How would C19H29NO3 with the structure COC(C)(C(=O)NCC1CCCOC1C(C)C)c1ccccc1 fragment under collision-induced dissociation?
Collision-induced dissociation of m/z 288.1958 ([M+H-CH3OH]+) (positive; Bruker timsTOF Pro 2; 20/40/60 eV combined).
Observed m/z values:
DOMINANT [> 30 %] at m/z 103.055 [C8H7+].
INTERMEDIATE [5–30 %] at m/z 260.201 [C17H26NO+]; 148.076 [C9H10NO+]; 120.081 [C8H10N+]; 77.039 [C6H5+]; 81.070 [C6H9+]; 288.196 [C18H26NO2+]; 131.050 [C9H7O+]; 141.128 [C9H17O+]; 123.117 [C9H15+].
MINOR [≤ 5 %] at m/z 160.077 [C10H10NO+]; 105.070 [C8H9+]; 71.050 [C4H7O+]; 79.055 [C6H7+]; 95.086 [C7H11+]; 85.066 [C5H9O+].
